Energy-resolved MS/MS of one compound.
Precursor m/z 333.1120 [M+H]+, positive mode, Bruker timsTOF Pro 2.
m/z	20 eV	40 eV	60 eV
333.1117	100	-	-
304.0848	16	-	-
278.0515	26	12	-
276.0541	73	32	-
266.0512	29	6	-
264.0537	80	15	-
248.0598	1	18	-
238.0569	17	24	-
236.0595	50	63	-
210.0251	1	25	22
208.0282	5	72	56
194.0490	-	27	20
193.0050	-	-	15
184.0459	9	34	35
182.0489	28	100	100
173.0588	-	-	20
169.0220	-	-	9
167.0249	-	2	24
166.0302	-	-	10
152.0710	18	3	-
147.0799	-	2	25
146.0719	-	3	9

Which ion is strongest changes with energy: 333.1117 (C16H18ClN4O2+) at the low end, 182.0489 (C8H9ClN3+) at the high end.
What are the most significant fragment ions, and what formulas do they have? 304.0848 C15H15ClN3O2+; 276.0541 C13H11ClN3O2+; 264.0537 C12H11ClN3O2+; 248.0598 C12H11ClN3O+; 236.0595 C11H11ClN3O+; 208.0282 C9H7ClN3O+; 194.0490 C9H9ClN3+; 182.0489 C8H9ClN3+
Which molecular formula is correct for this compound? C16H17ClN4O2
Annotation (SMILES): Cn1c(NC(=O)C2CC(=O)N(C3CC3)C2)nc2cc(Cl)ccc21
